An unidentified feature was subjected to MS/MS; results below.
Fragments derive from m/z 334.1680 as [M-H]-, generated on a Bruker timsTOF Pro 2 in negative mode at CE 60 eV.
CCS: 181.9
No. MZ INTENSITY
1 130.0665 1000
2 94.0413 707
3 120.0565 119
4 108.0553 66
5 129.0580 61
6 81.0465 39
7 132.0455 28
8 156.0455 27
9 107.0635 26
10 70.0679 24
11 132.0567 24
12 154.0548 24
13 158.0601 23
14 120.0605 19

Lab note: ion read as [M-H]-, so M = 334.1680 + 1.0073 = 335.1753 Da.
27 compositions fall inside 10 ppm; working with C19H21N5O (+2.0 ppm; RDBE 12).
Going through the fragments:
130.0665 C9H8N-, loss of C10H12N4O
129.0580 C9H7N-, loss of C10H13N4O
120.0565 C6H6N3-, loss of C13H14N2O
94.0413 C4H4N3-, loss of C15H16N2O
81.0465 C4H5N2-, loss of C15H15N3O
Parts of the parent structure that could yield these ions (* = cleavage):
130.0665 *c1c(C)[nH]c2ccccc12
129.0580 *c1c(C)[nH]c2ccccc12
94.0413 *N(*)c1cccnn1
81.0465 *c1cccnn1
These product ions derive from Cc1[nH]c2ccccc2c1C(=O)N1CCCN(c2cccnn2)CC1, molecular formula C19H21N5O.
